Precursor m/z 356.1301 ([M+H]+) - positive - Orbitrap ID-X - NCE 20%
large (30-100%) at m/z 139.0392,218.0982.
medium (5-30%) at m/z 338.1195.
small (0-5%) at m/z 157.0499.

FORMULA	C20H18FNO4
FRAGMENTS	338.1195 C20H17FNO3+, 218.0982 C13H13FNO+, 139.0392 C7H7O3+
SMILES	COc1cccc(-c2ccc(NC(=O)C3=C(C(=O)O)CCC3)c(F)c2)c1
NAME	Vidofludimus
